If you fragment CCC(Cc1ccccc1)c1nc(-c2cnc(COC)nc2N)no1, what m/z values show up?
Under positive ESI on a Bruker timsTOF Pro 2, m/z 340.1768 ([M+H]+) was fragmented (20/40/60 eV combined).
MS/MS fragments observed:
mz,intensity,formula
91.054,60,C7H7+
148.063,19,C6H6N5+
149.057,4,
202.073,5,C9H8N5O+
234.099,24,C10H12N5O2+
238.109,5,C13H12N5+
293.127,5,
340.178,100,C18H22N5O2+
CCS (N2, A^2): 184.3
